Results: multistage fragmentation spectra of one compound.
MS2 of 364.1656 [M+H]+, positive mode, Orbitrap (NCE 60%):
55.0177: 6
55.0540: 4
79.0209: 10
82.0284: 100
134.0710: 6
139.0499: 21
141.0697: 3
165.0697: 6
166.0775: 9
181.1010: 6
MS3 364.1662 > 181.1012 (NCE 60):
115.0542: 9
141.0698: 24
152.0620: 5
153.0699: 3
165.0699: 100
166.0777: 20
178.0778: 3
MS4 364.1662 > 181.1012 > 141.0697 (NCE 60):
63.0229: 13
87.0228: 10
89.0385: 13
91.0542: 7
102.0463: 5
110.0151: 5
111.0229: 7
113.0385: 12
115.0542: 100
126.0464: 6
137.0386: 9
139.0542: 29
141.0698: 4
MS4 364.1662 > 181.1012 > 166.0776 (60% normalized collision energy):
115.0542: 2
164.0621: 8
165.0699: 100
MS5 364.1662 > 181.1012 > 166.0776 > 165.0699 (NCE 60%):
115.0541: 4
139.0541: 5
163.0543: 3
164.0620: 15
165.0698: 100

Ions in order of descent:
C21H22N3O3+ -(C7H9N3O3)-> C14H13+ -(C3H4)-> C11H9+
C21H22N3O3+ -(C7H9N3O3)-> C14H13+ -(CH3)-> C13H10+ -(H)-> C13H9+
Q: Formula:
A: C21H21N3O3
Q: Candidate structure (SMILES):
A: Cn1c(=O)ccn(CC(=O)N2CCCC2c2cccc3ccccc23)c1=O
